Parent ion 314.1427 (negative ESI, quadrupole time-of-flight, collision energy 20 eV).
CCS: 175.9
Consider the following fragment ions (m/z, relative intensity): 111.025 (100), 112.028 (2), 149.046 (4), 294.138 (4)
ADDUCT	[M-H]-
CANDIDATE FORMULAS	C10H26ClN5O2S (+1.3 ppm), C16H18FN5O (+1.4 ppm), C13H19F2N5O2 (-2.2 ppm), C11H25NO9 (-9.4 ppm); 34 CHNOPSFCl formulas within 10 ppm
FORMULA	C16H18FN5O
SMILES	CCC(CNc1ccc2nnc(C)n2n1)Oc1ccccc1F
NAME	N-[2-(2-fluorophenoxy)butyl]-3-methyl-[1,2,4]triazolo[4,3-b]pyridazin-6-amine
